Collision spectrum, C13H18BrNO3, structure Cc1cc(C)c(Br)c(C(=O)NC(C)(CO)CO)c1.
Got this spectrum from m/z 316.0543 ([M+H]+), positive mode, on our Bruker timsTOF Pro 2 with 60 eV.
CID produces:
(77.0387 11%) (C6H5+)
(78.0463 46%)
(91.0549 6%)
(102.0456 2%) (C8H6+)
(103.0542 43%) (C8H7+)
(104.0619 100%) (C8H8+)
(106.0774 6%) (C8H10+)
(182.9811 14%) (C8H8Br+)
(210.9762 3%) (C9H8BrO+)
Collision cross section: 161.5
